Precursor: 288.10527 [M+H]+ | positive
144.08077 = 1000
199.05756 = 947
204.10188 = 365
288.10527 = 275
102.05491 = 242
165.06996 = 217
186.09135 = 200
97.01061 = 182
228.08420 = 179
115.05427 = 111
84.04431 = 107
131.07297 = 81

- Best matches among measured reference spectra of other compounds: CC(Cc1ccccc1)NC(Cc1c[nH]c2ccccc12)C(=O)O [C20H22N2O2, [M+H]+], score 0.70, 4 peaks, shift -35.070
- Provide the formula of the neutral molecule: C16H17NO2S
- What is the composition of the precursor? C16H18NO2S+
- Which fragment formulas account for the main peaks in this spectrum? 204.10188 C12H14NO2+, 199.05756 C13H11S+, 144.08077 C10H10N+
- Rings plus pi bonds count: 9
- Moieties: carboxylic acid, tertiary amine, benzene ring, thiophene
- Suggested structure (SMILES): O=C(O)CCN1CCc2ccccc2C1c1cccs1
- Instrument: Orbitrap ID-X
- Energy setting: NCE 30%
